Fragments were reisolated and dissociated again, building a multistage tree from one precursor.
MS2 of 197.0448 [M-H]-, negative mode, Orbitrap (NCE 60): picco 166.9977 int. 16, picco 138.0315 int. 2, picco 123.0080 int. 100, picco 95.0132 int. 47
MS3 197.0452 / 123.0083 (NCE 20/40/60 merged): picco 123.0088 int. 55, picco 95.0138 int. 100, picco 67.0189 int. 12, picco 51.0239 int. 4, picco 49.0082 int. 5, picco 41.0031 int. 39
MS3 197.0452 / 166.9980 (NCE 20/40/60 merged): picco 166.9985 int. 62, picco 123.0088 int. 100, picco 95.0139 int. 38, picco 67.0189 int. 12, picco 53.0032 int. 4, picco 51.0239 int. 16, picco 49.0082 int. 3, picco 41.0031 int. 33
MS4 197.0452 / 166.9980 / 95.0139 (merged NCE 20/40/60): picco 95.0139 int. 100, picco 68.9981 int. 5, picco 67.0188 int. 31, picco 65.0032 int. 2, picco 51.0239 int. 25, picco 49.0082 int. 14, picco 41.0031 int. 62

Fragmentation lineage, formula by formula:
C9H9O5-, minus C3H6O2 gives C6H3O3-
C9H9O5-, minus C2H6 gives C7H3O5-
Determine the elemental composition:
C9H10O5
Structure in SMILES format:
COc1ccc(C(=O)O)c(O)c1OC
Which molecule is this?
2-Hydroxy-3,4-dimethoxybenzoic acid
